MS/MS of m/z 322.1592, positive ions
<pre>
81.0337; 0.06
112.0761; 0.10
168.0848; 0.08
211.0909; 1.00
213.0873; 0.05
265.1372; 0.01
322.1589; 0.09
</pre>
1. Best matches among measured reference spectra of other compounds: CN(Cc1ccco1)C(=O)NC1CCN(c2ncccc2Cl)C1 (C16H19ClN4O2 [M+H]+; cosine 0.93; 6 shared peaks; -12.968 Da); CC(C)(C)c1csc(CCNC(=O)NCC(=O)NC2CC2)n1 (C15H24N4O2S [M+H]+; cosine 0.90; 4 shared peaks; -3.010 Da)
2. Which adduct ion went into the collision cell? [M+H]+
3. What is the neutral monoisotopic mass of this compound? 321.1511
4. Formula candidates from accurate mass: C16H23N3O2S (+2.6 ppm), C10H23ClF3N5O (-7.5 ppm), C17H24NO3P (+7.9 ppm); 33 CHNOPSFCl formulas within 10 ppm
5. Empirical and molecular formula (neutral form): C16H23N3O2S
6. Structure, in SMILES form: CN(Cc1ccco1)C(=O)NCCc1nc(C(C)(C)C)cs1
7. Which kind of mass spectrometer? Bruker timsTOF Pro 2
8. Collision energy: 20 eV
9. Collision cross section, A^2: 175.2
